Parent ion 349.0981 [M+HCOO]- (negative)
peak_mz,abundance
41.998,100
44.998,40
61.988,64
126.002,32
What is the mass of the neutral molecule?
304.0994
Formula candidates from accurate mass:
C14H16N4O2S (+1.6 ppm), C10H21FO7S (+2.3 ppm), C9H11F3N8O (-2.9 ppm); 25 CHNOPSFCl formulas within 5 ppm
Deduce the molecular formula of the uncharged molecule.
C14H16N4O2S
What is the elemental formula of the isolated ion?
C15H17N4O4S-
Top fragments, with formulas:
126.002 C5H4NOS-; 41.998 CNO-
Candidate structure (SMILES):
NC(=O)c1ccc(C(=O)N2CCC(c3ncc[nH]3)CC2)s1
Instrument:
Orbitrap ID-X
Collision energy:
NCE 60%
